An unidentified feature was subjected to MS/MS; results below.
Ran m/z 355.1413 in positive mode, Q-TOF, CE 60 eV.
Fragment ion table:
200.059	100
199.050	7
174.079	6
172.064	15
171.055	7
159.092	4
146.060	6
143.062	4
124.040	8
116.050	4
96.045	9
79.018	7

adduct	[M+H]+
formula	C18H18N4O4
smiles	c1ccc(-c2nn(C)cc2C(=O)NCc2ccc(C(N)=O)o2)c(OC)c1
name	N-[(5-carbamoylfuran-2-yl)methyl]-3-(2-methoxyphenyl)-1-methyl-1H-pyrazole-4-carboxamide
